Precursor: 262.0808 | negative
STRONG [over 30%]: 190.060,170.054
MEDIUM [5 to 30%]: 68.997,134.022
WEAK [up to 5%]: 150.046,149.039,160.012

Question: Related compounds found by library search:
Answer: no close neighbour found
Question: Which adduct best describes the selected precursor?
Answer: [M-H]-
Question: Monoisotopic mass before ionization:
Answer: 263.0882
Question: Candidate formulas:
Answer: C10H12F3N3O2 (-0.3 ppm), C8H9N9O2 (+0.6 ppm), C11H16F2NO2P (-2.3 ppm), C10H15F2N3OS (-8.8 ppm); 19 CHNOPSFCl formulas within 10 ppm
Question: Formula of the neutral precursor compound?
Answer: C10H12F3N3O2
Question: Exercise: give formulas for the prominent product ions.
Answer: 190.060 C7H7F3N3-; 170.054 C7H6F2N3-; 68.997 C3HO2-
Question: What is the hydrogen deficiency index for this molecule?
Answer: 5
Question: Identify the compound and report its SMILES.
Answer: Cc1cc(C(F)(F)F)nc(N(C)CCC(=O)O)n1
Question: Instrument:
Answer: Bruker timsTOF Pro 2
Question: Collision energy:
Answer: 40 eV
Question: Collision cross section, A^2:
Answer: 163.2
